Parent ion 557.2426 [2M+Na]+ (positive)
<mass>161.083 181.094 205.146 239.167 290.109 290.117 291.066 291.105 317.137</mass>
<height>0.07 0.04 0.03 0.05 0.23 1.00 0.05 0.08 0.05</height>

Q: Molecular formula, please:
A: C14H18FNO3
Q: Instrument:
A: Bruker timsTOF Pro 2
Q: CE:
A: 40 eV
Q: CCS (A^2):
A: 241.4
